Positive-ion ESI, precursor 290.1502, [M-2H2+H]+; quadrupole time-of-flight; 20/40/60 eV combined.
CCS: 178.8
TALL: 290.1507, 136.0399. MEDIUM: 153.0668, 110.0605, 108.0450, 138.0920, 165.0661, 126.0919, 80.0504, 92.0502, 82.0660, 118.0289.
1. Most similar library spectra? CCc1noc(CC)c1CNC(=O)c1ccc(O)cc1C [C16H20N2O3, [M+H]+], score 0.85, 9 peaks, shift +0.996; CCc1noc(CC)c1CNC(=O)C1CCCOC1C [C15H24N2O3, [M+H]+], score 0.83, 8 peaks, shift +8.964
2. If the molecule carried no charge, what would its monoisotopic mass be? 293.1739
3. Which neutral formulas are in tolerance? C15H23N3O3 (+1.0 ppm), C10H24ClN7O (+3.9 ppm), C9H24N7O2P (+4.5 ppm), C15H26ClF2N (+7.0 ppm), C13H22F3N3O (+9.3 ppm); 13 CHNOPSFCl formulas within 10 ppm
4. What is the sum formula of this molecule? C15H23N3O3
5. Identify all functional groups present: amide, tertiary amine, pyridine
6. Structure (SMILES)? CN(C)CCN(CC1CCCO1)C(=O)c1cccc(=O)[nH]1
